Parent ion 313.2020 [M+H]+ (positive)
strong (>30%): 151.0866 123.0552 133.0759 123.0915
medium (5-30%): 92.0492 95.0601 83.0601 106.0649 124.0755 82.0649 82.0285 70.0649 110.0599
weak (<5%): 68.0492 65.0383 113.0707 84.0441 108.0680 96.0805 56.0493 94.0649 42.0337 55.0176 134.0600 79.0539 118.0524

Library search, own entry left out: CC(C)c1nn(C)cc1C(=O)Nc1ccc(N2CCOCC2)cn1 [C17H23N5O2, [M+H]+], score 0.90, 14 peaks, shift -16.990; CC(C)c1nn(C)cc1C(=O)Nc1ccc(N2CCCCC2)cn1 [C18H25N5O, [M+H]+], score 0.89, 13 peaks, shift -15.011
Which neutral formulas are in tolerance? C14H29FO6 (-0.3 ppm), C18H24N4O (-0.9 ppm), C11H21FN10 (+4.0 ppm); 11 CHNOPSFCl formulas within 5 ppm
Formula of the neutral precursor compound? C18H24N4O
Formula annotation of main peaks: 151.0866 C8H11N2O+, 133.0759 C8H9N2+, 123.0915 C7H11N2+, 95.0601 C5H7N2+, 92.0492 C6H6N+
Which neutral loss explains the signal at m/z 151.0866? C10H14N2
Sum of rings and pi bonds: 9
Propose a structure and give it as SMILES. CC(C)c1nn(C)cc1C(=O)N1CC(N)C(c2ccccc2)C1
Which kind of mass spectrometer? Orbitrap ID-X
Which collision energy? NCE 60
